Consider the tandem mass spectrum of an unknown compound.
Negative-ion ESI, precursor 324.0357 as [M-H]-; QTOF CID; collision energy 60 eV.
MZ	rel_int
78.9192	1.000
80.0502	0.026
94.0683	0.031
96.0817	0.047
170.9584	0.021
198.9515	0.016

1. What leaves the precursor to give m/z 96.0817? C7H5BrN2O2
2. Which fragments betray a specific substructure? 78.9192 = bromide
3. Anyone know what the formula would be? C13H16BrN3O2
4. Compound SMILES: CC1CCC(C)N1C(=O)C(=O)Nc1cncc(Br)c1
